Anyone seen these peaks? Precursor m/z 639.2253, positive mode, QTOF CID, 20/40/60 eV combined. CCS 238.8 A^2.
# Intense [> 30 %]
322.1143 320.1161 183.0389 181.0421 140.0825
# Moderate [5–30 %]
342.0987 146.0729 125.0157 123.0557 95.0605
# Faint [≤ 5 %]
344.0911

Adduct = [2M+H]+
Neutral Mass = 319.1088
Formula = C16H18ClN3O2
Fragments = 320.1161 C16H19ClN3O2+; 181.0421 C10H10ClO+; 140.0825 C6H10N3O+; 123.0557 C6H7N2O+; 95.0605 C5H7N2+
Diagnostic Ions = 125.0157 = chlorobenzyl
Groups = amide; benzene ring; pyrazole; aryl chloride
Smiles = Cc1cc(CC(=O)NC2CCCOc3cc(Cl)ccc32)n[nH]1
Name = N-(8-chloro-2,3,4,5-tetrahydro-1-benzoxepin-5-yl)-2-(5-methyl-1H-pyrazol-3-yl)acetamide
